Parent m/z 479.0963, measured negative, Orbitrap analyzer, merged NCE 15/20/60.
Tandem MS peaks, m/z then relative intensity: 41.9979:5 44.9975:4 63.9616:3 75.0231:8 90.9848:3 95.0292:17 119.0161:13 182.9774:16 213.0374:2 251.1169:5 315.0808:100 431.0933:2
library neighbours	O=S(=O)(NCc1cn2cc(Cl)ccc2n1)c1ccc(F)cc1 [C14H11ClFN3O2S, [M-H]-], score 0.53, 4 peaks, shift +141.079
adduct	[M+HCOO]-
formula	C17H23FN2O6S2
fragments	41.9979 CNO-
class	Benzoic acids and derivatives
groups	amide; sulfone; tertiary amine; benzene ring; morpholine; aryl fluoride
smiles	O=C(NCCN1CCOCC1)c1cc(S(=O)(=O)C2CCS(=O)(=O)C2)ccc1F
